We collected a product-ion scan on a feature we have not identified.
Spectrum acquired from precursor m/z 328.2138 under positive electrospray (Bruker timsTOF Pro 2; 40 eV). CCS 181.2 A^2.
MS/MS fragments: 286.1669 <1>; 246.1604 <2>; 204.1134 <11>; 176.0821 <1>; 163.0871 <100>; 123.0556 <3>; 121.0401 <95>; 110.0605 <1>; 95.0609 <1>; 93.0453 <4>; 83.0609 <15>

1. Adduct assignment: [M+H]+
2. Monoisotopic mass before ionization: 327.2059
3. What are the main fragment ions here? 163.0871 C9H11N2O+; 121.0401 C6H5N2O+; 83.0609 C4H7N2+
4. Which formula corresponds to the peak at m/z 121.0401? C6H5N2O+
5. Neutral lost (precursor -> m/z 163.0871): C9H15N3
6. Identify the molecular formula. C18H25N5O
7. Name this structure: 5-[2-(1-methyl-1H-pyrazol-5-yl)piperidine-1-carbonyl]-N-(propan-2-yl)pyridin-2-amine
8. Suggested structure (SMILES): CC(C)Nc1ccc(C(=O)N2CCCCC2c2ccnn2C)cn1
